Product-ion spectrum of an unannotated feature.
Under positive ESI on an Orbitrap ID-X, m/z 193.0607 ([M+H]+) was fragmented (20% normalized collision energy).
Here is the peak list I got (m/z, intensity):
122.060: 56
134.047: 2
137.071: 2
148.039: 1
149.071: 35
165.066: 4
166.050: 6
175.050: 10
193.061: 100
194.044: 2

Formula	C9H8N2O3
Smiles	COc1ccc2c(C(=O)O)cnn2c1
